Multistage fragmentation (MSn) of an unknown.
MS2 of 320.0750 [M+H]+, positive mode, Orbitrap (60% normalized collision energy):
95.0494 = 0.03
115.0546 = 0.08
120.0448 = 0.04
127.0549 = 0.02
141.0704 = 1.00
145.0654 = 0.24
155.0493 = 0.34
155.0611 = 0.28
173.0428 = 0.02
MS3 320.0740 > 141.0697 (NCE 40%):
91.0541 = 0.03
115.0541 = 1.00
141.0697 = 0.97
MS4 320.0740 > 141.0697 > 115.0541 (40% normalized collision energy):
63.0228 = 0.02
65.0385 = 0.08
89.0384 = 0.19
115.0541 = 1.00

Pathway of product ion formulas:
C19H14NO2S+ -(C8H5NO2S)-> C11H9+ -(C2H2)-> C9H7+
formula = C19H13NO2S
smiles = O=C(CSc1nc2ccccc2o1)c1ccc2ccccc2c1
